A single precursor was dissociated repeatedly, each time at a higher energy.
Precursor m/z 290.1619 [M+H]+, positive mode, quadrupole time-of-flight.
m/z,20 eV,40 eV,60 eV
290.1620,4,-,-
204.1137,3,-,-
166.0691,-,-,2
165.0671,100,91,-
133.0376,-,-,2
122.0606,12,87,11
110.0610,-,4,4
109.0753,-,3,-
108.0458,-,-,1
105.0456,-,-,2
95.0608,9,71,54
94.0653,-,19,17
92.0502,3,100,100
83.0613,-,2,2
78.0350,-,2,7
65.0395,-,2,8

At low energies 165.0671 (C8H9N2O2+) dominates the spectrum; 92.0502 (C6H6N+) does so at high energies.
{"fragments": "165.0671 C8H9N2O2+; 122.0606 C7H8NO+; 95.0608 C5H7N2+; 94.0653 C6H8N+; 92.0502 C6H6N+", "formula": "C14H19N5O2", "smiles": "n1(C)cc(CN(C)C(=O)NCc2cccnc2OC)cn1", "name": "1-[(2-methoxypyridin-3-yl)methyl]-3-methyl-3-[(1-methyl-1H-pyrazol-4-yl)methyl]urea"}
